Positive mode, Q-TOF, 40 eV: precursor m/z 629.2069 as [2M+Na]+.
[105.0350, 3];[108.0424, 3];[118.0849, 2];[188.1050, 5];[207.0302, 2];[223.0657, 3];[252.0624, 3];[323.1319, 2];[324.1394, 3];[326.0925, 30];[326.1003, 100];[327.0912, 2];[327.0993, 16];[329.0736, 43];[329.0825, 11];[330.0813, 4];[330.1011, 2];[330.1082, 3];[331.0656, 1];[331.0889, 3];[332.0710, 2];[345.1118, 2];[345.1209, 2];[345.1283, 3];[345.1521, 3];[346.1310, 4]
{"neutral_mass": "303.1082", "formula": "C14H16F3NO3", "smiles": "C1CCC(CN(C)C(=O)c2cc(F)c(F)c(O)c2F)OC1"}
